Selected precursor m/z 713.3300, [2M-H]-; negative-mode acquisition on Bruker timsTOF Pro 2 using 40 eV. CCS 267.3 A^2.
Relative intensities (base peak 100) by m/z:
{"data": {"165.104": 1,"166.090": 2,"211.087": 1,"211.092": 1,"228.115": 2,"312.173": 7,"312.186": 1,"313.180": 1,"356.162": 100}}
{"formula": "C19H23N3O4", "groups": "carboxylic acid; amide; benzene ring; pyrazole", "smiles": "Cc1c(C(=O)N(CC(=O)O)Cc2ccccc2)cnn1C1CCOCC1", "name": "2-{N-benzyl-1-[5-methyl-1-(oxan-4-yl)-1H-pyrazol-4-yl]formamido}acetic acid"}
